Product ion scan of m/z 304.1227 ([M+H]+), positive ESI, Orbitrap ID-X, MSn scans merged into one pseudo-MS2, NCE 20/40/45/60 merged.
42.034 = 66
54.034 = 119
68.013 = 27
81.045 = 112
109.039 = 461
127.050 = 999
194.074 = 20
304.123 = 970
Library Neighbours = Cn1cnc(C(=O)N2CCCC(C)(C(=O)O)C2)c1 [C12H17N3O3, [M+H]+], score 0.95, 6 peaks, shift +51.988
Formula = C14H17N5OS
Smiles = Cn1cnc(C(=O)N2CC3CN(c4nccs4)CC3C2)c1
